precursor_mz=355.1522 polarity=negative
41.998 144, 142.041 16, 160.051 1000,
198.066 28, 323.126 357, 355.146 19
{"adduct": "[M-H]-", "neutral_mass": "356.1597", "candidate_formulas": "C9H21F5N6O3 (-0.1 ppm), C17H20N6O3 (-0.6 ppm), C11H26Cl2N8O (-3.3 ppm), C15H33O3PS2 (-3.9 ppm), C22H25FOS (-4.3 ppm); 33 CHNOPSFCl formulas within 5 ppm", "formula": "C17H20N6O3", "fragments": "323.126 C16H15N6O2-; 160.051 C8H6N3O-; 41.998 CNO-", "neutral_losses": "CH4O (methanol) to 323.126", "diagnostic_ions": "41.998 = cyanate", "smiles": "CCn1c(C2CC(OC)CN2C(=O)c2ccc3nccn3c2)n[nH]c1=O", "instrument": "Orbitrap ID-X", "collision_energy": "NCE 20"}
